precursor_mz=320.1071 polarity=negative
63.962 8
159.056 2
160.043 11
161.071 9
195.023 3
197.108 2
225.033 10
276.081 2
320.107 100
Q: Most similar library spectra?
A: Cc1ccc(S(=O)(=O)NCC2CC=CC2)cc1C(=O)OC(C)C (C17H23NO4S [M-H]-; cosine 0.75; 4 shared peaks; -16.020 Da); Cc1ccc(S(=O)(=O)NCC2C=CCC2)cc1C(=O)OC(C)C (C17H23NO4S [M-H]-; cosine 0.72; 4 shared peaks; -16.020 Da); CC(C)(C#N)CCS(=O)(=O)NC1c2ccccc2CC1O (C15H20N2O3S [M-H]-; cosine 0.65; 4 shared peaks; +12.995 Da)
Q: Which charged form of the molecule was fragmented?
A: [M-H]-
Q: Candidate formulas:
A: C15H19N3O3S (-1.0 ppm), C9H18F3N3O6 (-1.2 ppm), C7H21ClFN7O2S (-1.9 ppm), C9H20N7O2PS (+2.2 ppm), C16H20NO4P (+4.3 ppm); 28 CHNOPSFCl formulas within 5 ppm
Q: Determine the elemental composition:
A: C15H19N3O3S
Q: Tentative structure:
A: c1cc(C#N)cc(NCCO)c1S(=O)(=O)N1CCCC2CC21
Q: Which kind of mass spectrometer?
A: Orbitrap ID-X
Q: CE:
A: NCE 20%
